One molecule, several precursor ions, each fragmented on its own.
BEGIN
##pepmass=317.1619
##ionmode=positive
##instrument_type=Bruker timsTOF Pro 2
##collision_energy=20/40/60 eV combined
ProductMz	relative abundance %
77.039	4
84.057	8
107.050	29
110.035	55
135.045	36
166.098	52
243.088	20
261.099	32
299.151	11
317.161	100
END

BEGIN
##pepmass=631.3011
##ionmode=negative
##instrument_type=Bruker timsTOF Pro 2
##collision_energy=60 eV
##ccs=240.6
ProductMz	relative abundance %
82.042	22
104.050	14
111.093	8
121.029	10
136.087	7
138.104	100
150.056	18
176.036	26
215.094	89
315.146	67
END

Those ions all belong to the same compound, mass 316.1546 from 317.1619 as [M+H]+; 316.1542 from 631.3011 as [2M-H]-.
FORMULA: C16H20N4O3
FRAGMENTS: from the [2M-H]- precursor, 315.146 C16H19N4O3-; 215.094 C11H11N4O-; 176.036 C9H6NO3-; 138.104 C7H12N3-; 82.042 C3H4N3-
SMILES: CC(C)Cn1cc(NC(=O)NCc2ccc(C(=O)O)cc2)cn1
